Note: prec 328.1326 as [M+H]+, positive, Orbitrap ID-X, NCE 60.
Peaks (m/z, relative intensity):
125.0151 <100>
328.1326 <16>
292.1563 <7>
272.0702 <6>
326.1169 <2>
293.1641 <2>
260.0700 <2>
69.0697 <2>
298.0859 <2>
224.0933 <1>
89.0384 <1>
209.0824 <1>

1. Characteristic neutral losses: ClH (hydrogen chloride) to 292.1563
2. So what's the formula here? C17H18ClN5
3. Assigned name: 1-(4-chlorobenzyl)-4-(1-piperidinyl)-1H-pyrazolo[3,4-d]pyrimidine
4. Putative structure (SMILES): Clc1ccc(Cn2ncc3c(N4CCCCC4)ncnc32)cc1
